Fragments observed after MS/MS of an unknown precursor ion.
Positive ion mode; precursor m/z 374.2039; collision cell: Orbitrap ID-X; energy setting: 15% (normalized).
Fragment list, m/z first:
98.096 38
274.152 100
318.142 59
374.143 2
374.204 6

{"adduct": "[M+H]+", "formula": "C18H26F3N3O2", "smiles": "CN(CC1CCN(C(=O)OC(C)(C)C)CC1)c1cc(C(F)(F)F)ccn1"}
